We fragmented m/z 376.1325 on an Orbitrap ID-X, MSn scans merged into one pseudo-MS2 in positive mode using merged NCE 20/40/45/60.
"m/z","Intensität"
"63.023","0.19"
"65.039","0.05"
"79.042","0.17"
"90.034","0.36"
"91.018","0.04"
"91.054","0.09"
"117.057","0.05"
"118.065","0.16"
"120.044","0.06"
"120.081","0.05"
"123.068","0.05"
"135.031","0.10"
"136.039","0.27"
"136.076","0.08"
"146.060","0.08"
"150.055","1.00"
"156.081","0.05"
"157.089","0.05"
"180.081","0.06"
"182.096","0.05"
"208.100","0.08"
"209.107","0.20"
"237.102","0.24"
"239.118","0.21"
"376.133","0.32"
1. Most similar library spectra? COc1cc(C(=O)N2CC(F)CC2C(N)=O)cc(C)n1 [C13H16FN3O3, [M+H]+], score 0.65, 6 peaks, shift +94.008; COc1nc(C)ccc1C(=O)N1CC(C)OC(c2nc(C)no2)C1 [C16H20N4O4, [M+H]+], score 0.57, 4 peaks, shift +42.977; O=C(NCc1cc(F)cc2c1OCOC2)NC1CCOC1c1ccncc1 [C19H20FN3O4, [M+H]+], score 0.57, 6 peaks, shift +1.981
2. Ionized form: [M+H]+
3. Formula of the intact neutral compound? C18H21N3O4S
4. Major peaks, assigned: 239.118 C15H15N2O+; 237.102 C15H13N2O+; 209.107 C14H13N2+; 150.055 C8H8NO2+; 136.039 C7H6NO2+; 90.034 C6H4N+; 79.042 C5H5N+; 63.023 C5H3+
5. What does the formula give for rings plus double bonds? 10
6. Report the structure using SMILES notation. CCNS(=O)(=O)c1ccc2c(c1)N(C(=O)Cc1ccc(OC)cn1)CC2
7. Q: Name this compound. N-ethyl-1-[2-(5-methoxypyridin-2-yl)acetyl]-2,3-dihydro-1H-indole-6-sulfonamide
